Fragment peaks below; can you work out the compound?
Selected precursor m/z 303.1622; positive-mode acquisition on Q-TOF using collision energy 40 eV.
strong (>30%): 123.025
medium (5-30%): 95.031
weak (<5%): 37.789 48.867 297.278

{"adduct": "[M+H]+", "neutral_mass": "302.1543", "precursor_ion": "C16H20FN4O+", "fragments": "123.025 C7H4FO+; 95.031 C6H4F+", "formula": "C16H19FN4O", "rdbe": "9", "groups": "amide; benzene ring; piperidine; aryl fluoride", "smiles": "CCn1cnnc1C1CCN(C(=O)c2ccccc2F)CC1"}
